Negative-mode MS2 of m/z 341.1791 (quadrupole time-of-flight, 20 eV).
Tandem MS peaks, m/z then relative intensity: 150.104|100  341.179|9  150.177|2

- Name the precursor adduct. [M-H]-
- Deduce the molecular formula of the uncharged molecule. C19H23FN4O
- Canonical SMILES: O=C(NCC1(c2cccc(F)c2)CC1)N1CCCCC1c1cc[nH]n1
